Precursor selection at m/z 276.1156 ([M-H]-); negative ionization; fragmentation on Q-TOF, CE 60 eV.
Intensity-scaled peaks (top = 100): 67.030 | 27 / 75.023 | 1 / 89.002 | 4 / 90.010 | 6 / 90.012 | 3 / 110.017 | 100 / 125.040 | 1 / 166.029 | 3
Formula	C14H16FN3O2
Smiles	COc1ccc(C(=O)NCCCn2ccnc2)cc1F
